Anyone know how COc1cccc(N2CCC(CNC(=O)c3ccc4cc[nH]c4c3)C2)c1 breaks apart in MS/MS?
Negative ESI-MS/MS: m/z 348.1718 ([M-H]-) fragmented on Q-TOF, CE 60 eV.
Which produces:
114.0348:16[C8H4N-] 115.0430:64[C8H5N-] 116.0506:100[C8H6N-] 120.0445:2[C7H6NO-] 141.0448:8[C9H5N2-] 159.0561:2[C9H7N2O-] 160.0760:3[C10H10NO-] 171.0561:100[C10H7N2O-] 199.0877:13[C12H11N2O-]
CCS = 191.8
